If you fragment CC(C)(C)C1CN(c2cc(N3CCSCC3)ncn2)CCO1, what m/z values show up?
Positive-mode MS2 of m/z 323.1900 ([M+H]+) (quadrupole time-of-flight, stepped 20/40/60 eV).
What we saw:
LOW ABUNDANCE: 163.0983 167.0394 195.0706 209.0862 267.1277 295.1595. LESS ABUNDANT: 149.0825 249.1716 253.1123 263.1873. ABUNDANT: 223.1019 323.1909.
